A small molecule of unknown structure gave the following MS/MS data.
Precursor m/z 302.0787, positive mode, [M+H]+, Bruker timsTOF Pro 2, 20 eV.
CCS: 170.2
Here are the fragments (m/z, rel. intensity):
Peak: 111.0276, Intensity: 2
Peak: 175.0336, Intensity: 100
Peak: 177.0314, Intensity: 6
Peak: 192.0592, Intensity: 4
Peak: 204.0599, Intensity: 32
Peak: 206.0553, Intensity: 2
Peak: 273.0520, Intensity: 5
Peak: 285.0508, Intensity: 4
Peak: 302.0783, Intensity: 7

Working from [M+H]+: M = 302.0787 - 1.0073 = 301.0714 Da.
Mass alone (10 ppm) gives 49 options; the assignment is C15H15N3S2, error +2.3 ppm, RDBE 10.
Top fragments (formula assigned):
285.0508 C15H13N2S2+, loss of ammonia (H3N)
204.0599 C10H10N3S+, loss of C5H6S
192.0592 C9H10N3S+, loss of C6H6S
175.0336 C9H7N2S+, loss of C6H9NS
Identification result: {[2-(pyridin-2-yl)-1,3-thiazol-4-yl]methyl}[2-(thiophen-2-yl)ethyl]amine (C15H15N3S2) with SMILES c1ccc(CCNCc2csc(-c3ccccn3)n2)s1.
